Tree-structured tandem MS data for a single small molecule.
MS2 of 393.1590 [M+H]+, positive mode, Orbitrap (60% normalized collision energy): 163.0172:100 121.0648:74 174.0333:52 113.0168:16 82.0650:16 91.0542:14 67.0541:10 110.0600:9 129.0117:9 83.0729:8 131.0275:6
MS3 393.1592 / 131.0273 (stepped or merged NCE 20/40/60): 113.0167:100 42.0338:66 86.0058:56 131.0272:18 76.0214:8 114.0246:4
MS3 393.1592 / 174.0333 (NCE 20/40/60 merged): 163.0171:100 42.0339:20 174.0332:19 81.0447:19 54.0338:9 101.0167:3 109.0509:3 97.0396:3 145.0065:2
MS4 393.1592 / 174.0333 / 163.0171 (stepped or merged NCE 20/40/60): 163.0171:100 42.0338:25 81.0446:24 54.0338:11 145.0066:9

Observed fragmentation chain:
C18H25N4O4S+, minus C13H17NO2 gives C5H8N3O2S+
FORMULA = C18H24N4O4S
SMILES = COc1cccc(CNC(=O)C2CCN(S(=O)(=O)c3cn(C)cn3)CC2)c1
NAME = N-[(3-METHOXYPHENYL)METHYL]-1-[(1-METHYL-1H-IMIDAZOL-4-YL)SULFONYL]PIPERIDINE-4-CARBOXAMIDE
